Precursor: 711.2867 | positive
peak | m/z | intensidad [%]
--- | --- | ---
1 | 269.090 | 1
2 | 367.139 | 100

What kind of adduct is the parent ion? [2M+Na]+
Monoisotopic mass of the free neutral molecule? 344.1485
What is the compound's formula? C17H20N4O4
Predicted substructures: carboxylic acid, amide, pyridine
Which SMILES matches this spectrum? O=C(O)c1ccc(C(=O)NC2(c3noc(CC)n3)CCCC2)nc1C
Instrument: Bruker timsTOF Pro 2
Collision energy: 40 eV
CCS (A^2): 267.5
